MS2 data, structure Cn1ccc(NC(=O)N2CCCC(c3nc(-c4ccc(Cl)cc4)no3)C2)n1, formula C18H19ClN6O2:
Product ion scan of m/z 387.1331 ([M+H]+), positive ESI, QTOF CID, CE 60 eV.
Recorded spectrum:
81.045 21
84.081 209
96.056 173
111.000 220
124.051 999
139.006 22
151.007 260
165.022 132
179.002 356
